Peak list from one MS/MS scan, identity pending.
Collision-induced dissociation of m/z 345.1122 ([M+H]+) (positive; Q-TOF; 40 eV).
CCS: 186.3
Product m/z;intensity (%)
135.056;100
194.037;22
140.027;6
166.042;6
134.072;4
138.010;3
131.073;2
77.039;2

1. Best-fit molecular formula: C17H17ClN4O2
2. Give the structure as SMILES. O=C(NC1CCN(c2cccc(Cl)c2)C1=O)c1n[nH]c2c1CCC2
